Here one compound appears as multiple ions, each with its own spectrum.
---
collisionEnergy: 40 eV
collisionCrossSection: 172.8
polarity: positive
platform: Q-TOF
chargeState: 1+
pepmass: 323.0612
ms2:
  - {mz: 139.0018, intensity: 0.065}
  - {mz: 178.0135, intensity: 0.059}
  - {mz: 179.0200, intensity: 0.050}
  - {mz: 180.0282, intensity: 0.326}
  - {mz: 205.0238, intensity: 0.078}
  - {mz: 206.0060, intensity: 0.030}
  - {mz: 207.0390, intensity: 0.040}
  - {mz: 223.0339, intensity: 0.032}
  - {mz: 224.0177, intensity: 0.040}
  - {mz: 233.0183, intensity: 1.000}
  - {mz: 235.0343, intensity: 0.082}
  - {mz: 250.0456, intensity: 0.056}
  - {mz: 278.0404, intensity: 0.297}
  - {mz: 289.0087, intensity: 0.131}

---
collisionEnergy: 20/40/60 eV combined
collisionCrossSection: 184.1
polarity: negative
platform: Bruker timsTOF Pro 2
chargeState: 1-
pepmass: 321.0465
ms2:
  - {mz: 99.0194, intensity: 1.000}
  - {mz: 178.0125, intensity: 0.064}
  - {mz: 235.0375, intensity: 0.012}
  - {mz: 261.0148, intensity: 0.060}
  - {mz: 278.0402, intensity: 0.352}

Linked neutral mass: 322.0539 from 323.0612 as [M+H]+, 322.0538 from 321.0465 as [M-H]-
From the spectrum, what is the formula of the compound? C13H11FN4O3S
Top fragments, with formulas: from the [M+H]+ precursor, 289.0087 C13H6FN2O3S+; 278.0404 C12H9FN3O2S+; 235.0343 C11H8FN2OS+; 233.0183 C11H6FN2OS+; 180.0282 C9H7FNS+
Canonical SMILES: NC(=O)C(NC(=O)c1cnc(-c2ccccc2F)s1)C(N)=O
